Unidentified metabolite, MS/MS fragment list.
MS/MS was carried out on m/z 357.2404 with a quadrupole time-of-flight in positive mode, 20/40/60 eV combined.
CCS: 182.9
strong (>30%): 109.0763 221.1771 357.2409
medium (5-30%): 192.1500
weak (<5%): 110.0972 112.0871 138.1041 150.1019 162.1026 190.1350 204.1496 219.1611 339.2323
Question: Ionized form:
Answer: [M+H]+
Question: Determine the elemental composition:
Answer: C19H28N6O
Question: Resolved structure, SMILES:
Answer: Cc1c(CC(=O)N2CC(c3nc(C(C)C)n[nH]3)C(C3CC3)C2)cnn1C
